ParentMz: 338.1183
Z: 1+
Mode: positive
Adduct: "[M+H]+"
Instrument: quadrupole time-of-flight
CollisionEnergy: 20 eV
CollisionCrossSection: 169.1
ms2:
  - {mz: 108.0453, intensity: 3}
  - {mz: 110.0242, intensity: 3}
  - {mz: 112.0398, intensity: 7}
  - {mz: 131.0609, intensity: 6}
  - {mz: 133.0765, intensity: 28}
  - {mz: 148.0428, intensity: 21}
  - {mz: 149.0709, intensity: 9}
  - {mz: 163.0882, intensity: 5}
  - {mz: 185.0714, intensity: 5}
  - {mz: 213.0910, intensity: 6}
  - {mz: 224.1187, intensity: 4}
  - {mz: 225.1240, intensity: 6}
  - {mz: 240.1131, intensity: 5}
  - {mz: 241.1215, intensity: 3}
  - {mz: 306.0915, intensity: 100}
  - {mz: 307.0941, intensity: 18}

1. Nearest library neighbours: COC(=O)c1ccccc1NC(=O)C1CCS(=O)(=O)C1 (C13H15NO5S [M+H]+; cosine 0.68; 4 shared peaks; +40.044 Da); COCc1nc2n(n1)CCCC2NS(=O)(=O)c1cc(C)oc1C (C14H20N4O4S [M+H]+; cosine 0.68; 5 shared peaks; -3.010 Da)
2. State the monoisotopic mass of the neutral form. 337.1096
3. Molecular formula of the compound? C15H19N3O4S
4. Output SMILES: COCc1ccccc1-c1noc(CC2CNCCS2(=O)=O)n1
